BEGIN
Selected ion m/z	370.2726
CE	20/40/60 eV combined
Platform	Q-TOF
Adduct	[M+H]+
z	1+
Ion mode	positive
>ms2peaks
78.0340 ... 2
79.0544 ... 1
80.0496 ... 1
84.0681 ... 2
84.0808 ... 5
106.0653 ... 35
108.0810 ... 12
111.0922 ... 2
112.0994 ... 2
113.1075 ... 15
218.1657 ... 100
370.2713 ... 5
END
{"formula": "C20H31N7", "smiles": "CC(c1cccnc1)N1CCN(C(C)c2nnnn2C2CCCCC2)CC1"}
